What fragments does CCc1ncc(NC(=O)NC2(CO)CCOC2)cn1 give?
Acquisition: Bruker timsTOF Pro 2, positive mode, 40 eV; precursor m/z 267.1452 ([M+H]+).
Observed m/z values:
- intense (above 30% of base peak): 124.087, 150.066
- moderate (5-30%): 97.077, 107.061, 109.064, 122.072, 135.043
- faint (below 5%): 82.053, 95.061
